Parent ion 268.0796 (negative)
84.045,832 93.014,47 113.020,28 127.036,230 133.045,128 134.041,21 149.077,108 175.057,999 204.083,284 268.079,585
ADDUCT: [M-H]-
FORMULA: C13H13F2NO3
PRECURSOR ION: C13H12F2NO3-
RDBE: 7
SMILES: O=C(O)C1(C(=O)NCCc2c(F)cccc2F)CC1
INSTRUMENT: Bruker timsTOF Pro 2
COLLISION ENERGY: 20/40/60 eV combined
CCS: 162.1
